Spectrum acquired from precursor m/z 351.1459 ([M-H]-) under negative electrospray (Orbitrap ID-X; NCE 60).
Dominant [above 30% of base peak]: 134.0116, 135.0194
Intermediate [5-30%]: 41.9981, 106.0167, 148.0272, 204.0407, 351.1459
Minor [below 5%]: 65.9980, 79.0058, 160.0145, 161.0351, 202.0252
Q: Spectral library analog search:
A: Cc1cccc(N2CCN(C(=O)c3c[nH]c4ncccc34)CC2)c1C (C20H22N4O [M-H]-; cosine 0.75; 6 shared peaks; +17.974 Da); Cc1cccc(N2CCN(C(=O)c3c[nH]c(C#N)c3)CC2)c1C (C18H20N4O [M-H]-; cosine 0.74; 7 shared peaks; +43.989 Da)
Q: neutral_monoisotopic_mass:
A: 352.1535
Q: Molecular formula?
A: C19H20N4O3
Q: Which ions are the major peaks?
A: 135.0194 C6H3N2O2-; 134.0116 C6H2N2O2-; 41.9981 CNO-
Q: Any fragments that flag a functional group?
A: 41.9981 = cyanate
Q: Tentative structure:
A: Cc1cccc(N2CCN(C(=O)c3ccc4oc(=O)[nH]c4n3)CC2)c1C
